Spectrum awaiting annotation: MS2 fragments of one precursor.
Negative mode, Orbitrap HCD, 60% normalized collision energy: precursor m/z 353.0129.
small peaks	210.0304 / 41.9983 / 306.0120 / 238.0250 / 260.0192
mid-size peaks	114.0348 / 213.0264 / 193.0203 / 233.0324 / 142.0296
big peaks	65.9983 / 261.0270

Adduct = [M-H]-
Formula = C13H5F3N4O5
Smiles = N#Cc1c(C(F)(F)F)c([N+](=O)[O-])c(-c2cccc([N+](=O)[O-])c2)[nH]c1=O
Name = SynuClean-D
